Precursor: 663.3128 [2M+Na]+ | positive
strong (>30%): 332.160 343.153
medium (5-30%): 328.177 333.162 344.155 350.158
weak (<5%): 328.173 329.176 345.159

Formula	C19H20N4O
Fragments	343.153 C19H20N4NaO+
Instrument	Bruker timsTOF Pro 2
Collision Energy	20 eV
Ccs	240.2
